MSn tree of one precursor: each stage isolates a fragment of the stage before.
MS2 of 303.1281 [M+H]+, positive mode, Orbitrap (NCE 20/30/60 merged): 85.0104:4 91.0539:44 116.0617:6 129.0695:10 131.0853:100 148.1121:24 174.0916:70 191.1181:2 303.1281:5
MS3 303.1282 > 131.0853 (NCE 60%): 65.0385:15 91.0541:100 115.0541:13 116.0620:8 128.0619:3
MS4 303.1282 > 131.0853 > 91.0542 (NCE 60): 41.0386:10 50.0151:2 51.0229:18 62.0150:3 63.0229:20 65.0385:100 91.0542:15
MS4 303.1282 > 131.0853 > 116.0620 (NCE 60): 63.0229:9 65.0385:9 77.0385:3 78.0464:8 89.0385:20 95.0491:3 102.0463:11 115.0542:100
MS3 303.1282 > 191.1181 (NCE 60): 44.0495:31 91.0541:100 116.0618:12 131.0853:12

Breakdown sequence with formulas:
C15H19N4OS+ -(C5H8N4OS)-> C10H11+ -(C3H4)-> C7H7+
C15H19N4OS+ -(C5H8N4OS)-> C10H11+ -(CH3)-> C9H8+
C15H19N4OS+ -(C4H4N2S)-> C11H15N2O+
{"formula": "C15H18N4OS", "smiles": "O=C(NC(C)c1csnn1)N1Cc2ccccc2CC1C", "name": "3-methyl-N-[1-(1,2,3-thiadiazol-4-yl)ethyl]-1,2,3,4-tetrahydroisoquinoline-2-carboxamide"}
